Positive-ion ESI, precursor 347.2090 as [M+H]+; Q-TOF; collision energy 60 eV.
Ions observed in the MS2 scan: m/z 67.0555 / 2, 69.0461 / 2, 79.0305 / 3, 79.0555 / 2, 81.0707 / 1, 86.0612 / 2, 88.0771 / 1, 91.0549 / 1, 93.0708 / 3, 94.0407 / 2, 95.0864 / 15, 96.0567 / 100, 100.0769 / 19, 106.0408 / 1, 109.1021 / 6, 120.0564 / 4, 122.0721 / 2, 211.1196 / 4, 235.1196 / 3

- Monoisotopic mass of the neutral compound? 346.2005
- Determine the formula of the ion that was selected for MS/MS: C18H27N4O3+
- Major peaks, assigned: 211.1196 C9H15N4O2+; 109.1021 C8H13+; 100.0769 C5H10NO+; 96.0567 C4H6N3+; 95.0864 C7H11+
- What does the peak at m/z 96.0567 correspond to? C4H6N3+
- Proposed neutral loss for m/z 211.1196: C9H12O
- Do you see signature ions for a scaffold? 100.0769 = methylene-morpholinium
- What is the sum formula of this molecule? C18H26N4O3
- What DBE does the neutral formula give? 8
- Substructures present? amide, morpholine, pyrazole
- Identify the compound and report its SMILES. O=C(CC1CC2CCC1C2)Nc1ccn(CC(=O)N2CCOCC2)n1
